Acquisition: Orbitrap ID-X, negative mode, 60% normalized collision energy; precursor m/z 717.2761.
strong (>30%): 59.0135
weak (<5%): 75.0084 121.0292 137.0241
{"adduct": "[M+HCOO]-", "formula": "C35H44O13", "fragments": "75.0084 C2H3O3-; 59.0135 C2H3O2-", "diagnostic_ions": "59.0135 = acetate or sugar cross-ring ion", "np_class": "Terpenoids / Diterpenoids", "smiles": "O=C(OC1C(C)CC2(O)C1C(OC(=O)CO)C1(OC(C)=O)CC3C(=O)C(C)(C)CC3C(C)(C2OC(C)=O)C1OC(C)=O)c1ccccc1", "reported_from": "Euphorbia paralias"}
